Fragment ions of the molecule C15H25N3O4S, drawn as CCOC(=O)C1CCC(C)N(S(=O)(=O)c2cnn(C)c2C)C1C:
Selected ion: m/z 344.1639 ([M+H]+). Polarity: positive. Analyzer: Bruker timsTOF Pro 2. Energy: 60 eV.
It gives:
strong (>30%): 95.0606 [C5H7N2+] 159.0226 [C5H7N2O2S+]
medium (5-30%): 67.0541 [C5H7+] 69.0702 [C5H9+] 70.0652 [C4H8N+] 82.0651 [C5H8N+] 84.0445 84.0807 [C5H10N+] 95.0860 [C7H11+] 96.0450 96.0810 [C6H10N+] 97.0761 [C5H9N2+] 110.0964 [C7H12N+] 111.0557 112.1122 [C7H14N+] 124.0756 [C7H10NO+] 142.0864 [C7H12NO2+] 156.1016 [C8H14NO2+] 161.0189
weak (<5%): 170.1168 [C9H16NO2+]
CCS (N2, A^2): 173.7
